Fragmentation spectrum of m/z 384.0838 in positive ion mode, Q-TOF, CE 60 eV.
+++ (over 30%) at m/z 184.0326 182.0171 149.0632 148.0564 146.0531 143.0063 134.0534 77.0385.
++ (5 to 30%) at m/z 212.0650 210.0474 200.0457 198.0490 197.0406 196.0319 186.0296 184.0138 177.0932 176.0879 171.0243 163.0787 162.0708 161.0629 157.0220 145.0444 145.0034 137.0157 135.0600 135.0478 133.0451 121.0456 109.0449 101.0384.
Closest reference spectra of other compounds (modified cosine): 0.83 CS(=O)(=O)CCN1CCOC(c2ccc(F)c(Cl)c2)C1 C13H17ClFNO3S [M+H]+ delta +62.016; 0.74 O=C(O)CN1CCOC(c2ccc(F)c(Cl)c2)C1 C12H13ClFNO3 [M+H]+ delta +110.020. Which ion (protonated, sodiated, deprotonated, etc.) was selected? [M+H]+. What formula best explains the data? C18H19ClFNO3S. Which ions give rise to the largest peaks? 184.0326 C9H8ClFN+, 182.0171 C9H6ClFN+, 162.0708 C10H9FN+, 148.0564 C9H7FN+, 146.0531 C10H7F+, 143.0063 C7H5ClF+, 134.0534 C9H7F+, 77.0385 C6H5+. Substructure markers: 77.0385 = phenyl. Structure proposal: O=S(=O)(CCN1CCOC(c2ccc(F)c(Cl)c2)C1)c1ccccc1.
